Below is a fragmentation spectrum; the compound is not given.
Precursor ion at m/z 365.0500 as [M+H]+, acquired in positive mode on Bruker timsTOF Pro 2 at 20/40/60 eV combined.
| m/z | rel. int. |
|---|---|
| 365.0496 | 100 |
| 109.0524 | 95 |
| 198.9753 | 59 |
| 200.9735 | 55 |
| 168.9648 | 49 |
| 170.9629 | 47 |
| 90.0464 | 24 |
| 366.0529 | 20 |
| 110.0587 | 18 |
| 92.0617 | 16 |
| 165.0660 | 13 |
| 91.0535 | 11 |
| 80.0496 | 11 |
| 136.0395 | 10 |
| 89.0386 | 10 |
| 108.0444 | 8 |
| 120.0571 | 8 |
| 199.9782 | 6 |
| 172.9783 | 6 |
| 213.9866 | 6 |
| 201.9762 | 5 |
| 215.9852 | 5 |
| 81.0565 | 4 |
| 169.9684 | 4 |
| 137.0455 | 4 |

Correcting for [M+H]+, the parent compound comes out at 365.0500 - 1.0073 = 364.0427 Da.
Allowing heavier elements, C16H17BrN2O3 fits at +1.3 ppm (RDBE 9).
Major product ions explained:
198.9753 C8H8BrO+, loss of C8H10N2O2
168.9648 C7H6Br+, loss of C9H12N2O3
109.0524 C6H7NO+, loss of C10H11BrNO2
92.0617 C7H8+, loss of C9H10BrN2O3
90.0464 C7H6+, loss of C9H12BrN2O3
Thus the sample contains N-[(5-bromo-2-methoxyphenyl)methyl]-N,1-dimethyl-2-oxo-1,2-dihydropyridine-4-carboxamide (C16H17BrN2O3), drawn as COc1ccc(Br)cc1CN(C)C(=O)c1ccn(C)c(=O)c1.
